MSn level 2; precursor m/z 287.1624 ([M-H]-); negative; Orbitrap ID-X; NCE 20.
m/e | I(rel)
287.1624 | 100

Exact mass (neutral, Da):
288.1699
Formula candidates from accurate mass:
C14H20N6O (-0.6 ppm), C19H22F2 (+2.5 ppm), C13H24N2O5 (+4.0 ppm), C11H21FN6O2 (-4.6 ppm); 7 CHNOPSFCl formulas within 5 ppm
Which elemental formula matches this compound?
C14H20N6O
